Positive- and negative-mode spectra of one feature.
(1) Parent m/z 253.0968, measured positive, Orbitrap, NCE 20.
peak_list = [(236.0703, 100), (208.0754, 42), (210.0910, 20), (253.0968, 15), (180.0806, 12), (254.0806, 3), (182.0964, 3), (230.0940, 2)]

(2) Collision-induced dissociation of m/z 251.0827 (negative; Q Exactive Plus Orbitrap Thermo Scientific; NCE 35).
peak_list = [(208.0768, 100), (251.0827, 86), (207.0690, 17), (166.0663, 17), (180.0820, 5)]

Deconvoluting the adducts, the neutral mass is 252.0895 from 253.0968 as [M+H]+; 252.0900 from 251.0827 as [M-H]-.
Formula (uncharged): C15H12N2O2
Identify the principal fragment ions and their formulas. from the [M-H]- precursor, 208.0768 C14H10NO-, 207.0690 C14H9NO-, 180.0820 C13H10N-, 166.0663 C12H8N-
Chemical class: Benzazepines / Dibenzazepines
Structure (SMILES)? NC(=O)N1c2ccccc2CC(=O)c2ccccc21
Which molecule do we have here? Oxcarbazepine
